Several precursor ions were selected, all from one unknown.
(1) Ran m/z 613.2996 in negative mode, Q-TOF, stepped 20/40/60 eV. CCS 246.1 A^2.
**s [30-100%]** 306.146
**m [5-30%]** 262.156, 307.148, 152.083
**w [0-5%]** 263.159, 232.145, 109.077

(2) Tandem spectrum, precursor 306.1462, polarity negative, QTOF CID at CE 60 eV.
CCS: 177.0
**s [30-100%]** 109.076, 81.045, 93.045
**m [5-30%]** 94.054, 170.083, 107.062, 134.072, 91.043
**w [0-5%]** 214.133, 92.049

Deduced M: 307.1534 from 613.2996 as [2M-H]-; 307.1535 from 306.1462 as [M-H]-.
- Empirical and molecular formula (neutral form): C15H21N3O4
- Peak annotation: from the [M-H]- precursor, 170.083 C8H12NO3-, 109.076 C6H9N2-, 107.062 C6H7N2-, 94.054 C5H6N2-, 93.045 C5H5N2-
- Please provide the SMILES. CC(C)c1cc(C(=O)N2CC3COCCC3(C(=O)O)C2)n[nH]1
